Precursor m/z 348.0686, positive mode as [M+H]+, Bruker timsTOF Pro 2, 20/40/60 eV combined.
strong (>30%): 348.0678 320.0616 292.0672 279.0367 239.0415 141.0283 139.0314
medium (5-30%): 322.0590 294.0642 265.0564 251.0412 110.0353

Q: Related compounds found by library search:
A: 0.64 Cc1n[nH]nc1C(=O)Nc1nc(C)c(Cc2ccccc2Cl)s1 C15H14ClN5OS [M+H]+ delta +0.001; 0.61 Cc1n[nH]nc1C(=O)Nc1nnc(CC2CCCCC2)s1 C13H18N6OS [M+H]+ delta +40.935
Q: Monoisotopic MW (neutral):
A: 347.0608
Q: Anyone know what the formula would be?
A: C15H14ClN5OS
Q: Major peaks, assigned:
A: 239.0415 C11H12ClN2S+; 139.0314 C8H8Cl+; 110.0353 C4H4N3O+
Q: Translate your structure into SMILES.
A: Cc1cccc(Cc2cnc(NC(=O)c3n[nH]nc3C)s2)c1Cl
